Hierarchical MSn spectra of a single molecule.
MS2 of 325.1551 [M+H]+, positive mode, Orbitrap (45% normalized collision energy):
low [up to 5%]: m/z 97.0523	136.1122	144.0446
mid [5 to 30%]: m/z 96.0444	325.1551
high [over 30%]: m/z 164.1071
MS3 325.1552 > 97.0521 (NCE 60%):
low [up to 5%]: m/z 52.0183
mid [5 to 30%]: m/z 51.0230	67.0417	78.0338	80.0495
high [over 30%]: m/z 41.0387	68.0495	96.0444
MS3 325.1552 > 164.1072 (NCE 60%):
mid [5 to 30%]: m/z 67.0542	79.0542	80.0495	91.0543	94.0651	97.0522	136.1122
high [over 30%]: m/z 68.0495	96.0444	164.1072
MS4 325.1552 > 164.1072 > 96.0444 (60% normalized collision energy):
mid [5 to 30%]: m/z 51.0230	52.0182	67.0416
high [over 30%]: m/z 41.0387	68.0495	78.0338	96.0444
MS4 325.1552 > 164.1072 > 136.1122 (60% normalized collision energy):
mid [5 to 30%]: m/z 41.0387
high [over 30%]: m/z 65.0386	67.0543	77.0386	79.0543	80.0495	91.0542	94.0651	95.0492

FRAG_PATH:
C19H21N2O3+ -(C14H14NO2)-> C5H7NO+
C19H21N2O3+ -(C9H7NO2)-> C10H14NO+ -(C5H8)-> C5H6NO+
C19H21N2O3+ -(C9H7NO2)-> C10H14NO+ -(CO)-> C9H14N+
{"formula": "C19H20N2O3", "name": "dolasetron", "smiles": "O=C(OC1CC2CC3CC(C1)N2CC3=O)c1c[nH]c2ccccc12"}
